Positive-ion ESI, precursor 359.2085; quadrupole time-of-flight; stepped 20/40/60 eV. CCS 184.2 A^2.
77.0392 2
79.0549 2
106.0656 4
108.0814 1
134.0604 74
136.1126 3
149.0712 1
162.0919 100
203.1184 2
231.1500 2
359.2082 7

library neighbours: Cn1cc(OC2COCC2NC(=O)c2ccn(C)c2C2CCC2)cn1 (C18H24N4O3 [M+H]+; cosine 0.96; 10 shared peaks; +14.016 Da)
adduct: [M+H]+
neutral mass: 358.2005
formula: C19H26N4O3
fragments: 162.0919 C10H12NO+; 136.1126 C9H14N+; 134.0604 C8H8NO+; 106.0656 C7H8N+
name: 2-cyclobutyl-N-[(3S,4S)-4-[(1-ethyl-1H-pyrazol-4-yl)oxy]oxolan-3-yl]-1-methyl-1H-pyrrole-3-carboxamide
smiles: CCn1cc(OC2COCC2NC(=O)c2ccn(C)c2C2CCC2)cn1
